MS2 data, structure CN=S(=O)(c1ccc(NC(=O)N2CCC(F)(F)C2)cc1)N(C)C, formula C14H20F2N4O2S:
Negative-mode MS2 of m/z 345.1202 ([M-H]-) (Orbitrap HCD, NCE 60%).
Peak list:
41.9980 (253, CNO-), 66.0343 (242, C4H4N-), 84.0249 (122, C4H3FN-), 86.0405 (77, C4H5FN-), 91.0421 (563), 92.0499 (767, C6H6N-), 118.0292 (283, C7H4NO-), 119.0608 (82, C7H7N2-), 120.0686 (55, C7H8N2-), 131.0608 (334, C8H7N2-), 147.0556 (999, C8H7N2O-), 165.9960 (81), 189.0824 (65), 204.0695 (411), 212.0821 (94), 213.0898 (51)
